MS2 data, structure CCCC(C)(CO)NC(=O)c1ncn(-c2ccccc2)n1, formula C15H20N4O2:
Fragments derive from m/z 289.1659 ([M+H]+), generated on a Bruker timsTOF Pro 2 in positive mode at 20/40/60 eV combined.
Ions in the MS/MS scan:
77.039   0.04 C6H5+; 117.045   0.10; 172.051   1.00 C9H6N3O+; 189.078   0.65 C9H9N4O+; 190.073   0.07
